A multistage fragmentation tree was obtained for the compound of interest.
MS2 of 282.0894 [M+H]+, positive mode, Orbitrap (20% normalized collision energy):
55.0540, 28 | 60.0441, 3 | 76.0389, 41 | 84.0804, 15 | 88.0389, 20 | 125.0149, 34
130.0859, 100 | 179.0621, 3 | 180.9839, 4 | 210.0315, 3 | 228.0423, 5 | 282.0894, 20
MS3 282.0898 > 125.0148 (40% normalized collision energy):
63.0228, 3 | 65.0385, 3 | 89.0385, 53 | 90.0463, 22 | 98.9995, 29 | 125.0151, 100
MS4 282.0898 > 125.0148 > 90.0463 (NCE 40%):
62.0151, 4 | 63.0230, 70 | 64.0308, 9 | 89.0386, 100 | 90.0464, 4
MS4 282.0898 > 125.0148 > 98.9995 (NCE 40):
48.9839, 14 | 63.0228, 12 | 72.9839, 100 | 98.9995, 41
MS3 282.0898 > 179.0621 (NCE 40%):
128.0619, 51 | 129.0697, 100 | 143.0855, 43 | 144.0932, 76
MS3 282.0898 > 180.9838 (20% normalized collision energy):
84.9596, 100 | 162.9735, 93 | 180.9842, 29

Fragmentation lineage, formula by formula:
C14H17ClNO3+ -(C7H11NO3)-> C7H6Cl+ -(Cl)-> C7H6+
C14H17ClNO3+ -(C7H11NO3)-> C7H6Cl+ -(C2H2)-> C5H4Cl+
Based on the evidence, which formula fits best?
C14H16ClNO3
Propose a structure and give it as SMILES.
c1cc(Cl)ccc1CC(=O)N(CC(=O)O)CC1CC1
